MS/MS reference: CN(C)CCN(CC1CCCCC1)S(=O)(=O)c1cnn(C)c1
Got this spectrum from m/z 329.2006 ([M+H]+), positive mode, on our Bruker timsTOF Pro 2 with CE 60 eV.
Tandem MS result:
mass_to_charge: [145.007, 72.082, 97.040, 70.066, 81.046, 97.102, 129.013]
relInt: [100, 41, 21, 9, 9, 5, 3]
Collision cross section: 179.4
